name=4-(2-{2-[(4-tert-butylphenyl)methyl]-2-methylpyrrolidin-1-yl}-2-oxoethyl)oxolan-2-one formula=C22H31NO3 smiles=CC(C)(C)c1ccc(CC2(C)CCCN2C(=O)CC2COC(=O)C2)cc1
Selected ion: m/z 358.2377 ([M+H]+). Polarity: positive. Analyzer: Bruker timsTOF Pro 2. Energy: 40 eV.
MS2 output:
strong: 147.1173 [C11H15+] | medium: 144.0660 [C6H10NO3+]	358.2395 [C22H32NO3+]	302.1762 [C18H24NO3+]	161.1332 [C12H17+]	117.0706 [C9H9+]	132.0940 [C10H12+]	126.0554 [C6H8NO2+]	105.0703	119.0863 [C9H11+]	91.0547 [C7H7+] | weak: 156.0660 [C7H10NO3+]	159.1175 [C12H15+]	232.2067 [C16H26N+]	81.0705 [C6H9+]	215.1806 [C16H23+]
CCS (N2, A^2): 187.7
